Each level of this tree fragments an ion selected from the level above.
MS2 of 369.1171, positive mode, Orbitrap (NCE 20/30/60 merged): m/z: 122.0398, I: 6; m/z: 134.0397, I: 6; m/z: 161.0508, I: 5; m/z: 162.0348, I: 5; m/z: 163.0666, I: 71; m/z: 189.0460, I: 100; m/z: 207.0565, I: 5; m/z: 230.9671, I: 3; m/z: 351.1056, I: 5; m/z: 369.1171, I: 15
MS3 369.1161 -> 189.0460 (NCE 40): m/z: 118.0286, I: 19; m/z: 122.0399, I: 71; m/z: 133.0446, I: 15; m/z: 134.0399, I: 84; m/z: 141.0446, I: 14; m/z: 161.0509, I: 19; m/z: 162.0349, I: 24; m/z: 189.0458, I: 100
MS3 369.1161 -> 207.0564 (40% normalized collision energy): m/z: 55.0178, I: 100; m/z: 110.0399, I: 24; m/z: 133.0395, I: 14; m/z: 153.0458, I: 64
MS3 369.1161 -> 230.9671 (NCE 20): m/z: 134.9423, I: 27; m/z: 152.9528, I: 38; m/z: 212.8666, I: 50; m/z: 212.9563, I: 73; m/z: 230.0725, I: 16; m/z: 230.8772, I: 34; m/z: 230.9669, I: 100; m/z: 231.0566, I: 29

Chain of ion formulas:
C19H15F2N4O2+ -(C9H9FN2O)-> C10H6FN2O+
C19H15F2N4O2+ -(C9H7FN2)-> C10H8FN2O2+
- What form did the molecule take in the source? [M+H]+
- From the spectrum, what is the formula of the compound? C19H14F2N4O2
- What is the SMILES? C=CC(=O)Nc1cc(NC(=O)c2cnn(-c3ccccc3F)c2)ccc1F
